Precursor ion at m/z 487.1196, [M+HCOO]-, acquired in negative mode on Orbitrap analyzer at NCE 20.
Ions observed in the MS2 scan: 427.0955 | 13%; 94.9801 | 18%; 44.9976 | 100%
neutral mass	442.1208
formula	C22H20ClFN4O3
groups	amide; methoxy; aniline nitrogen; benzene ring; piperazine; aryl fluoride; aryl chloride
smiles	COc1cc(=O)n(-c2ccc(F)cc2)nc1C(=O)N1CCN(c2cccc(Cl)c2)CC1
